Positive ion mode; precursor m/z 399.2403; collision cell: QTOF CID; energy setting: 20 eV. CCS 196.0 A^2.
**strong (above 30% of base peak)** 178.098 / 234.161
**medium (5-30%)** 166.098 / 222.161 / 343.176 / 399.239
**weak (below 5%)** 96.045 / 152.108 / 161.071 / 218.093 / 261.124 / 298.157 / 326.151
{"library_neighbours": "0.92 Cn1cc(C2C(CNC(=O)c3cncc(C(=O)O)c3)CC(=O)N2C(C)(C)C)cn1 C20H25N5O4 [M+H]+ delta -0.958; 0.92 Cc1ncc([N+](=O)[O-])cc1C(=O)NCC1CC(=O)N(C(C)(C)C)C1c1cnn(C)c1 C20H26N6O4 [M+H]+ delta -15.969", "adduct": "[M+H]+", "candidate_formulas": "C15H36ClN6O2P (+1.1 ppm), C14H32ClFN8O2 (+2.4 ppm), C22H30N4O3 (+3.1 ppm), C17H31ClN8O (+5.2 ppm), C17H28F2N8O (-6.0 ppm); 59 CHNOPSFCl formulas within 10 ppm", "formula": "C22H30N4O3", "smiles": "Cc1ccccc1OCC(=O)NCC1CC(=O)N(C(C)(C)C)C1c1cnn(C)c1"}
